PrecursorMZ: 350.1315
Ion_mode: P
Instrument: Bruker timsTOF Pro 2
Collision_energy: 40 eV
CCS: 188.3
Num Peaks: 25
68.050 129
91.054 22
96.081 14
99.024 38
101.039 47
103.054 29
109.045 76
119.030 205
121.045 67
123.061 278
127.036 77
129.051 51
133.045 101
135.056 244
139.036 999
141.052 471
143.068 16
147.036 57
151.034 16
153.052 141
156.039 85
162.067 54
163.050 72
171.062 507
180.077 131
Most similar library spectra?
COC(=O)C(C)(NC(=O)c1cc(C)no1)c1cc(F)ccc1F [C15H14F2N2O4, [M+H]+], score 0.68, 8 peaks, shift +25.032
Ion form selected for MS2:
[M+H]+
Monoisotopic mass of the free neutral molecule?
349.1238
Candidate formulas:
C17H17F2N3O3 (+1.2 ppm), C12H18ClF2N7O (+3.7 ppm), C10H23NO12 (+6.3 ppm), C15H16F5N3O (+8.2 ppm), C14H27Cl2F2NS (+9.4 ppm); 77 CHNOPSFCl formulas within 10 ppm
Predicted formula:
C17H17F2N3O3
Fragment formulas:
171.062 C9H9F2O+, 141.052 C8H7F2+, 139.036 C8H5F2+, 123.061 C8H8F+, 119.030 C8H4F+
Which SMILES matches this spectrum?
COCC(NC(=O)c1cc(=O)[nH]c(C2CC2)n1)c1ccc(F)c(F)c1
Putative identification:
2-cyclopropyl-N-[1-(3,4-difluorophenyl)-2-methoxyethyl]-6-oxo-1,6-dihydropyrimidine-4-carboxamide
